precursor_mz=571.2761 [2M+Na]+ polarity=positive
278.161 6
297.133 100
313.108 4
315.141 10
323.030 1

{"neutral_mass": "274.1430", "formula": "C14H18N4O2", "instrument": "Bruker timsTOF Pro 2", "collision_energy": "20 eV", "ccs": "285.5"}
